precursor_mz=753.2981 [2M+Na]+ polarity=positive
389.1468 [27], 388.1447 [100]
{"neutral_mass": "365.1540", "formula": "C21H20FN3O2", "rdbe": "13", "instrument": "Bruker timsTOF Pro 2", "collision_energy": "stepped 20/40/60 eV", "ccs": "277.0"}
